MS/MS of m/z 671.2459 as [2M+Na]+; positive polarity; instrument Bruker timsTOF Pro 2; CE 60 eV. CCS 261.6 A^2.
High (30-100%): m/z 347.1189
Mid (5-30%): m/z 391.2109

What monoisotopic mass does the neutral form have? 324.1285
What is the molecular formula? C16H18F2N2O3
Total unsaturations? 8
